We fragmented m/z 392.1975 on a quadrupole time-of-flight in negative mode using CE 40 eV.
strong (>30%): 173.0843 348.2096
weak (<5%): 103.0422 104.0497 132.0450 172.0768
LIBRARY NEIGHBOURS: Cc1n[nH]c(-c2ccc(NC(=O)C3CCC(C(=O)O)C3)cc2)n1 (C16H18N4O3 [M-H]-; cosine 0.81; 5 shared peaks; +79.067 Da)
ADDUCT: [M-H]-
FORMULA: C23H27N3O3
FRAGMENTS: 348.2096 C22H26N3O-; 173.0843 C11H11NO-; 104.0497 C7H6N-
SMILES: Cc1cccc(N2CCN(Cc3ccc(NC(=O)C4CC4C(=O)O)cc3)CC2)c1
